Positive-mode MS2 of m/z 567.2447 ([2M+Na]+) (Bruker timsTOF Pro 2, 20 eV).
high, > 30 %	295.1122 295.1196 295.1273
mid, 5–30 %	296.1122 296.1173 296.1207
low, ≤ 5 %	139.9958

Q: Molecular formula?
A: C14H16N4O2
